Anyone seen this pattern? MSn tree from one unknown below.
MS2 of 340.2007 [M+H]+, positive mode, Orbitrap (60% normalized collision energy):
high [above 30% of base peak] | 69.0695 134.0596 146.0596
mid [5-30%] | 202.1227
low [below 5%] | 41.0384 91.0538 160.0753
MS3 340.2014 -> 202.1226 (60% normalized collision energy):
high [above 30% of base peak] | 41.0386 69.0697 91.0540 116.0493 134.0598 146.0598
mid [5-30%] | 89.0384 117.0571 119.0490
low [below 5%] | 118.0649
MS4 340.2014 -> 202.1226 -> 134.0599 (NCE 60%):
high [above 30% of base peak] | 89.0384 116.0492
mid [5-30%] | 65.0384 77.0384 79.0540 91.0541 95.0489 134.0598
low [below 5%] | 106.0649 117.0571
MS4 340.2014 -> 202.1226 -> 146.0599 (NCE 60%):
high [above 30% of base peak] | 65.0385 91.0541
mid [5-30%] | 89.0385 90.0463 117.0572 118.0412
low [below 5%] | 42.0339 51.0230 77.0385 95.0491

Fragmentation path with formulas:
C20H26N3O2+ -(C7H10N2O)-> C13H16NO+ -(C5H8)-> C8H8NO+
C20H26N3O2+ -(C7H10N2O)-> C13H16NO+ -(C4H8)-> C9H8NO+
Q: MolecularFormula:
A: C20H25N3O2
Q: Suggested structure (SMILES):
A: CCC(C)C(C(=O)NCCn1cccc1)N1Cc2ccccc2C1=O
